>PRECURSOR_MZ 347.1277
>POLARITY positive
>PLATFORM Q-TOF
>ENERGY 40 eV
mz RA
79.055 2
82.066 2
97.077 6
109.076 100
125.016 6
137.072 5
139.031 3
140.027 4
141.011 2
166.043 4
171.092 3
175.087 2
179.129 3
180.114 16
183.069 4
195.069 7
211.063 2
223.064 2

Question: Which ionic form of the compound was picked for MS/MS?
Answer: [M+H]+
Question: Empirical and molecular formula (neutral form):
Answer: C17H19ClN4O2
Question: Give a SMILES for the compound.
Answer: O=C1NCCN(C(=O)Cn2nc(C)cc2C)C1c1ccccc1Cl
